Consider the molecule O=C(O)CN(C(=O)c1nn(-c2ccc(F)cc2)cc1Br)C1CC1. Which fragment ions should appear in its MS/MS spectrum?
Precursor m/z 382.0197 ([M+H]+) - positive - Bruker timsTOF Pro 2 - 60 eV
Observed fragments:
(95.030,21.7)[C6H4F+]  (122.041,2.2)  (132.025,4.8)  (133.033,19.0)  (159.036,10.4)[C9H4FN2+]  (160.044,100.0)[C9H5FN2+]  (211.951,5.3)  (266.957,23.2)[C10H5BrFN2O+]
